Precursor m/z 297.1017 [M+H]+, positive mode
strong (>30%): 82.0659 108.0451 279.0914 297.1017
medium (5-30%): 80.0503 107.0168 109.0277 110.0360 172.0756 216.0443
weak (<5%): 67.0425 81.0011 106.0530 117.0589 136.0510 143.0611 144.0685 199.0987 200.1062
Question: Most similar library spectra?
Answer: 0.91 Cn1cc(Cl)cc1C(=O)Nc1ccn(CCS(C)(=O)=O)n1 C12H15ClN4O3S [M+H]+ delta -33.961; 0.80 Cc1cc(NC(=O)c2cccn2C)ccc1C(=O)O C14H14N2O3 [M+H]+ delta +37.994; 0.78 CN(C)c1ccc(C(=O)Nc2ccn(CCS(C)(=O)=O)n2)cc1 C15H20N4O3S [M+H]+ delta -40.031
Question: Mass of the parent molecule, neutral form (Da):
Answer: 296.0943
Question: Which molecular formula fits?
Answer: C12H16N4O3S
Question: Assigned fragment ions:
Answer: 279.0914 C12H15N4O2S+; 108.0451 C6H6NO+; 82.0659 C5H8N+
Question: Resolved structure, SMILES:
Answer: O=C(Nc1ccn(CCS(C)(=O)=O)n1)c1cccn1C
Question: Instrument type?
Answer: Bruker timsTOF Pro 2
Question: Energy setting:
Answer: stepped 20/40/60 eV
Question: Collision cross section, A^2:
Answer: 166.7
